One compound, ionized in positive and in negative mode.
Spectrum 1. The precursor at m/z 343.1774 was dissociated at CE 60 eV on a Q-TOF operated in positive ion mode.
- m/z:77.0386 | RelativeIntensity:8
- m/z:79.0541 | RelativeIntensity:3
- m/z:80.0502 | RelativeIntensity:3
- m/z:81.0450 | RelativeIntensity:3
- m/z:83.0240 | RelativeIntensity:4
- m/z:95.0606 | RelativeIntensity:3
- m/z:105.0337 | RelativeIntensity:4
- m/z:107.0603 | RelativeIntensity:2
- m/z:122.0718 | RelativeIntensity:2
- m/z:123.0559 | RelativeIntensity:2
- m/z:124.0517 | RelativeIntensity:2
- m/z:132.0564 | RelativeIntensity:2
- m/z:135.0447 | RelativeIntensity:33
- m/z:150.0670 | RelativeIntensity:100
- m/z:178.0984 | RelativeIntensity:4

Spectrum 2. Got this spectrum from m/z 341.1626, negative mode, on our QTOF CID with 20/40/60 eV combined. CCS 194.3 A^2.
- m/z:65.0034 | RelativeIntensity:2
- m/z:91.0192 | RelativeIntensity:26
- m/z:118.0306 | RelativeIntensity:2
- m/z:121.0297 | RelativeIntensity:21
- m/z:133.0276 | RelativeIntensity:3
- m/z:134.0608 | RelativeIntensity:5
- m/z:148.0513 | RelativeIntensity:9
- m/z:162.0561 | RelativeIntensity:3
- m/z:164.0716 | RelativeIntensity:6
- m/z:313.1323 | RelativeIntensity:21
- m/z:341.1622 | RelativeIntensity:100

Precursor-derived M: 342.1701 from 343.1774 as [M+H]+, 342.1699 from 341.1626 as [M-H]-.
{"formula": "C18H22N4O3", "fragments": "from the [M+H]+ precursor, 150.0670 C7H8N3O+, 135.0447 C8H7O2+, 105.0337 C7H5O+, 83.0240 C3H3N2O+, 77.0386 C6H5+", "smiles": "c1(NC(=O)N(C)Cc2ccc3c(c2)OCO3)cc(C2CCC2)nn1C"}
